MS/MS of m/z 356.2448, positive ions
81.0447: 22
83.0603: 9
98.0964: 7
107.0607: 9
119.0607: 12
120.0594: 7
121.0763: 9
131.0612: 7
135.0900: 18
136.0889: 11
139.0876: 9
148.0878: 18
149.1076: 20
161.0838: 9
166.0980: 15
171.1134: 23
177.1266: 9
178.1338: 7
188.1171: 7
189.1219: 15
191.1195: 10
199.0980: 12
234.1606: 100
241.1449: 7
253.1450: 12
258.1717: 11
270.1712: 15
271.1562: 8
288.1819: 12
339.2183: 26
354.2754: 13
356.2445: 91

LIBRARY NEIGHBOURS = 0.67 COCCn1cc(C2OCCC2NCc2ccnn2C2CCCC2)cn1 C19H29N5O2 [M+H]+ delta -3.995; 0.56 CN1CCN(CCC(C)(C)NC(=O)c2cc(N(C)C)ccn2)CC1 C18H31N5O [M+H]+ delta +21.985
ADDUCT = [M+H]+
NEUTRAL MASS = 355.2372
FORMULA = C20H29N5O
GROUPS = secondary amine, pyrazole
SMILES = c1c(C2OCCC2NCc2ccnn2C2CCCC2)cnn1CC1CC1
INSTRUMENT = Bruker timsTOF Pro 2
COLLISION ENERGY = stepped 20/40/60 eV
CCS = 196.6
